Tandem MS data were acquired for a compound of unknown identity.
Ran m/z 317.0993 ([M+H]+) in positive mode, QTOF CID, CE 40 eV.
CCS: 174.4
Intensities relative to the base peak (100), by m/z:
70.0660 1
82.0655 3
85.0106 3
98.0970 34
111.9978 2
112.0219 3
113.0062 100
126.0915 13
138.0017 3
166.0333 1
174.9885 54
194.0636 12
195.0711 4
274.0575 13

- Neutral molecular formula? C13H20N2O3S2
- Compound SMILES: CC1NCCCC1C(=O)NCc1ccc(S(C)(=O)=O)s1
